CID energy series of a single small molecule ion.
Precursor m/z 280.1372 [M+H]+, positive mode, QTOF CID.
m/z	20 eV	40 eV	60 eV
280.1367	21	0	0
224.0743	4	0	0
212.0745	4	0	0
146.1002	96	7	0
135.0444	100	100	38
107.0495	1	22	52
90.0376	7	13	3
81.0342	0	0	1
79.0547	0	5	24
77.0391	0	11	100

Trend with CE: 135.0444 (C8H7O2+) dominant early, 77.0391 (C6H5+) dominant late.
Question: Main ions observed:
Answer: 146.1002 C7H16NS+; 135.0444 C8H7O2+; 107.0495 C7H7O+; 90.0376 C3H8NS+; 79.0547 C6H7+; 77.0391 C6H5+
Question: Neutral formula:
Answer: C15H21NO2S
Question: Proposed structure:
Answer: N1(C(=O)c2cc(C)ccc2O)CCSC(C)(C)CC1
